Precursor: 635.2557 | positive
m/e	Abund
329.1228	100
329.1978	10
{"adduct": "[2M+Na]+", "formula": "C14H18N4O4", "rdbe": "8", "instrument": "Bruker timsTOF Pro 2", "collision_energy": "40 eV", "ccs": "257.5"}
